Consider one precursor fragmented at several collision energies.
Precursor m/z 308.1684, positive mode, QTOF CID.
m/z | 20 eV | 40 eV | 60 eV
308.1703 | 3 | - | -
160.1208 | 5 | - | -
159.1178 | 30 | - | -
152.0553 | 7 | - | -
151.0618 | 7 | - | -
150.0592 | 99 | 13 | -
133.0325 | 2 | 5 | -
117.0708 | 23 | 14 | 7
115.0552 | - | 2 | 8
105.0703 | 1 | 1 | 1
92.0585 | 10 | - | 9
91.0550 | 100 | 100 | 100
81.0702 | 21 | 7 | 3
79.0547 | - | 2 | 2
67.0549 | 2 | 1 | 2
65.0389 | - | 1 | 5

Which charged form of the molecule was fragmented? [M+H]+. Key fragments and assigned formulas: 159.1178 C12H15+; 150.0592 C5H12NO2S+; 117.0708 C9H9+; 91.0550 C7H7+; 81.0702 C6H9+. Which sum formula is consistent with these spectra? C17H25NO2S. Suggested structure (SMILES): O=S1(=O)CCCC1CNC(CC1CCC1)c1ccccc1.
